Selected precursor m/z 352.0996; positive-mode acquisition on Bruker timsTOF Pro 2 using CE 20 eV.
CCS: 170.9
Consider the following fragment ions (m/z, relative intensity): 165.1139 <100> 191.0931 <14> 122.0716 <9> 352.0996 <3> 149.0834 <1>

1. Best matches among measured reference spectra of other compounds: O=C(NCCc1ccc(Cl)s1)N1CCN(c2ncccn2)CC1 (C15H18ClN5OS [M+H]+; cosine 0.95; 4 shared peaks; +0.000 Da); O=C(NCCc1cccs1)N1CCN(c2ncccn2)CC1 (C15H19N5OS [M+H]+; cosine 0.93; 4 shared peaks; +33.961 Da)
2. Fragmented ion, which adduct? [M+H]+
3. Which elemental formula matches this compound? C15H18ClN5OS
4. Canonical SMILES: O=C(NCCc1ccc(Cl)s1)N1CCN(c2cnccn2)CC1
